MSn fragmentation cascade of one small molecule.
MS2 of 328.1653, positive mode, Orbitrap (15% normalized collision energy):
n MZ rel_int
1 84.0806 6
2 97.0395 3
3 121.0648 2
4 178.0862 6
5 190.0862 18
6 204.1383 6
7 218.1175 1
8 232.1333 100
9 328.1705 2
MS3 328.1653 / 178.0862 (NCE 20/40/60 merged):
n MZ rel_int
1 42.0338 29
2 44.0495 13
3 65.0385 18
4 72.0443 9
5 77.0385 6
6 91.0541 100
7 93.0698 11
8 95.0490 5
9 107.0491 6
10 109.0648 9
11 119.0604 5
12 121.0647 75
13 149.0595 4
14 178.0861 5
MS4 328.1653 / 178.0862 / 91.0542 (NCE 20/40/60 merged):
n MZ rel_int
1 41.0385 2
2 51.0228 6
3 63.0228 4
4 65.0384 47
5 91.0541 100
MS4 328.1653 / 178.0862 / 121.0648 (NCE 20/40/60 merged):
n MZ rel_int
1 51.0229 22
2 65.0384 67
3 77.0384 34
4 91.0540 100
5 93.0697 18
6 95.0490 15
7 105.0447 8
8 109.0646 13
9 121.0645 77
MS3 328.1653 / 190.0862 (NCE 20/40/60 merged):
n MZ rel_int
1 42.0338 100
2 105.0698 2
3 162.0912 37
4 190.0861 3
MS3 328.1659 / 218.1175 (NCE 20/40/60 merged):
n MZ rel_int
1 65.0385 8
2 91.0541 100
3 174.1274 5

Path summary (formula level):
C18H22N3O3+, minus C8H10N2O gives C10H12NO2+, minus C3H5NO2 gives C7H7+
C18H22N3O3+, minus C8H10N2O gives C10H12NO2+, minus C2H3NO gives C8H9O+
C18H22N3O3+, minus C7H10N2O gives C11H12NO2+
C18H22N3O3+, minus C5H6N2O gives C13H16NO2+
Q: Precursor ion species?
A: [M+H]+
Q: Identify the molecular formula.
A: C18H21N3O3
Q: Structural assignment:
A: Cc1ccccc1OCC(=O)N1CCC(Oc2cccnn2)CC1
